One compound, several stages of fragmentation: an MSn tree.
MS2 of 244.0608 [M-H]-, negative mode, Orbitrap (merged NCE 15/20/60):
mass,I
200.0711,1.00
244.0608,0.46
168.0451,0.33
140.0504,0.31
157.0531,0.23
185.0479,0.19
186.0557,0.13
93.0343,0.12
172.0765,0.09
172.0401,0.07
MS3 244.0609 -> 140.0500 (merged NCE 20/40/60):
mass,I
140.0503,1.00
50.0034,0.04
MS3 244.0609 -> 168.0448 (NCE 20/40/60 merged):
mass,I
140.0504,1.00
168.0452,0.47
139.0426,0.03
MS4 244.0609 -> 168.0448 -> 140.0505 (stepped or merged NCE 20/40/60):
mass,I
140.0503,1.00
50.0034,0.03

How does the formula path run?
C13H10NO4- -(C3H4O4)-> C10H6N-
C13H10NO4- -(C2H4O3)-> C11H6NO- -(CO)-> C10H6N-
FORMULA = C13H11NO4
NAME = 1-(2-methoxyphenyl)-6-oxo-1,6-dihydropyridine-3-carboxylic acid
SMILES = COc1ccccc1-n1cc(C(=O)O)ccc1=O
